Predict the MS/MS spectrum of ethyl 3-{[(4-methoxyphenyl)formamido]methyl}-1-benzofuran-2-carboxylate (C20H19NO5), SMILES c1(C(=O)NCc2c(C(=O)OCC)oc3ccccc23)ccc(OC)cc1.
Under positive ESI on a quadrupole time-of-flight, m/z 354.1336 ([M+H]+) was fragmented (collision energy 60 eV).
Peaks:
77.0397 48 C6H5+
79.0556 4 C6H7+
91.0554 9 C7H7+
92.0267 27 C6H4O+
103.0552 5 C8H7+
107.0500 32 C7H7O+
135.0446 100 C8H7O2+
147.0447 7 C9H7O2+
175.0396 9 C10H7O3+
CCS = 187.8
